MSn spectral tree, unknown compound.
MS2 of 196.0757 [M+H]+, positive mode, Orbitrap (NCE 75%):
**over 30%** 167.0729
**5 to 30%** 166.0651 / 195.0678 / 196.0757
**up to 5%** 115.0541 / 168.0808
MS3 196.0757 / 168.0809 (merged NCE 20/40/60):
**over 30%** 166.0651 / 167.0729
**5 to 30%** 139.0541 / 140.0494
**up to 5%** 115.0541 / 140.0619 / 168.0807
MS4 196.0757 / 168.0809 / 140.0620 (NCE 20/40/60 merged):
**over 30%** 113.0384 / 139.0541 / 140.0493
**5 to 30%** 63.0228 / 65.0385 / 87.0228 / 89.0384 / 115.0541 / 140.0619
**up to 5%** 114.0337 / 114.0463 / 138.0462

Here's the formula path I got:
C13H10NO+, minus CO gives C12H10N+, minus CH2N gives C11H8+
FORMULA: C13H9NO
NP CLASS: Alkaloids; Anthranilic acid alkaloids
SMILES: O=c1c2ccccc2[nH]c2ccccc12
NAME: acridone
